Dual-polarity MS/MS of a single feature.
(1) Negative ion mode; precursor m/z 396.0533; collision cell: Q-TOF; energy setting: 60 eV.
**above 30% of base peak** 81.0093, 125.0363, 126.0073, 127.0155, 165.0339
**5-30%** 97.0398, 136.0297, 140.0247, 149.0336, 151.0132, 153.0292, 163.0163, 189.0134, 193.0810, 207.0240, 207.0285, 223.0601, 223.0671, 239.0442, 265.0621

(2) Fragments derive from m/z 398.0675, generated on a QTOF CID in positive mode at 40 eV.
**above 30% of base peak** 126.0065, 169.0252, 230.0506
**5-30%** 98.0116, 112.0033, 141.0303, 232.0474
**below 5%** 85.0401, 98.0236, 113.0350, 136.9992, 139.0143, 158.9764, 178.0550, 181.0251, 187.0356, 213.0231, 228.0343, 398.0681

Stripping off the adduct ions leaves 397.0606 from 396.0533 as [M-H]-; 397.0602 from 398.0675 as [M+H]+.
State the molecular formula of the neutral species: C17H17Cl2N3O4
Which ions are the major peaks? from the [M-H]- precursor, 223.0601 C9H9N3O4-, 207.0285 C8H5N3O4-, 127.0155 C4H3N2O3-, 125.0363 C5H5N2O2-, 81.0093 C3HN2O-
Proposed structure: COc1c(C(=O)N2CCC(c3c(Cl)cccc3Cl)CC2)[nH]c(=O)[nH]c1=O
